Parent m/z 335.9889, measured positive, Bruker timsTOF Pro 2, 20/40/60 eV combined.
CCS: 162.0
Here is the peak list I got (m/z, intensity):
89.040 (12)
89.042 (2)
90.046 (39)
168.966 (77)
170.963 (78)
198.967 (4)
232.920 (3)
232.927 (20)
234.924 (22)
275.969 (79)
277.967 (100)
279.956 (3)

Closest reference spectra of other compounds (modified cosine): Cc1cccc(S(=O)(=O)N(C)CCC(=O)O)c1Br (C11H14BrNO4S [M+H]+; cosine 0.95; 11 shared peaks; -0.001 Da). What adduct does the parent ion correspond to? [M+H]+. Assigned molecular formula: C11H14BrNO4S. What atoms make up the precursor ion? C11H15BrNO4S+. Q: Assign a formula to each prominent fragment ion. 275.969 C9H11BrNO2S+; 232.927 C7H6BrO2S+; 168.966 C7H6Br+; 90.046 C7H6+; 89.040 C7H5+. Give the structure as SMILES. Cc1cc(Br)cc(S(=O)(=O)N(C)CCC(=O)O)c1.
